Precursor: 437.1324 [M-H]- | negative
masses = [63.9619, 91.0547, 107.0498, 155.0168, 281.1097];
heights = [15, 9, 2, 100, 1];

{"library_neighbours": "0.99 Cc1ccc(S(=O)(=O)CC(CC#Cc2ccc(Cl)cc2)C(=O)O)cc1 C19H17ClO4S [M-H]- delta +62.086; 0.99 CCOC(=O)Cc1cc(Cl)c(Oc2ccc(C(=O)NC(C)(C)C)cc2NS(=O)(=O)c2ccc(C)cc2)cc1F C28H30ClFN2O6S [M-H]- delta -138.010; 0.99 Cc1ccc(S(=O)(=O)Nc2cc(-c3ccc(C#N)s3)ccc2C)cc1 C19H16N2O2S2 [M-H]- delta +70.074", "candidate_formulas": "C16H30ClF3N2O2S2 (+1.7 ppm), C20H22N8S2 (-2.8 ppm), C24H23FN2O3S (-3.8 ppm); 128 CHNOPSFCl formulas within 5 ppm", "formula": "C24H23FN2O3S", "fragments": "155.0168 C7H7O2S-, 91.0547 C7H7-, 63.9619 O2S-", "smiles": "Cc1ccc(S(=O)(=O)N2CCCc3cc(NC(=O)Cc4ccc(F)cc4)ccc32)cc1", "instrument": "Orbitrap ID-X", "collision_energy": "NCE 15/20/60 merged"}
